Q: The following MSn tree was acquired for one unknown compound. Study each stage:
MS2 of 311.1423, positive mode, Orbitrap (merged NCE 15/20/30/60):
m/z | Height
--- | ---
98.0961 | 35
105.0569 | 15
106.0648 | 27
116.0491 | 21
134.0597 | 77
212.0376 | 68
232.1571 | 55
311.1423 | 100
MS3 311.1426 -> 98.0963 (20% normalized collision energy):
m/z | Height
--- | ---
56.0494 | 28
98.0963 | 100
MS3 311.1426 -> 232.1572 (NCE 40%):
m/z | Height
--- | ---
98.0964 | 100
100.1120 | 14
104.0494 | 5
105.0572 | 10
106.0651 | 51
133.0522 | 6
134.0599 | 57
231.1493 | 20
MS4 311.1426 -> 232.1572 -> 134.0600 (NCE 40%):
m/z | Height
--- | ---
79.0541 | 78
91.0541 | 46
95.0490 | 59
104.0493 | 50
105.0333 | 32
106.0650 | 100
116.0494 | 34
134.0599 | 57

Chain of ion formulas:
C15H23N2O3S+ -(C9H11NO3S)-> C6H12N+
C15H23N2O3S+ -(CH3O2S)-> C14H20N2O+ -(C6H12N)-> C8H8NO+
Ion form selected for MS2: [M+H]+. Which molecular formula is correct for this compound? C15H22N2O3S. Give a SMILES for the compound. CC1CCN(C(=O)c2ccccc2N(C)S(C)(=O)=O)CC1.
